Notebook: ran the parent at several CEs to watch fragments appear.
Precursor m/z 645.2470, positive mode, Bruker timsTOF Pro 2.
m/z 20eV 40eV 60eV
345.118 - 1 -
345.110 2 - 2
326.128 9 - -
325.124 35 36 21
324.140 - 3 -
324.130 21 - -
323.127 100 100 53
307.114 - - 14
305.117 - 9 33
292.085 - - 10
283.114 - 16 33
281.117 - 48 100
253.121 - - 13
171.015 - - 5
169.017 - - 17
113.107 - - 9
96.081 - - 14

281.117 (C13H18ClN4O+) becomes the base peak at high energy, while 323.127 (C15H20ClN4O2+) holds that role at low energy.
Adduct	[2M+H]+
Formula	C15H19ClN4O2
Smiles	CN1CC2CCC(CC1=O)N2C(=O)c1[nH]nc(C2CC2)c1Cl
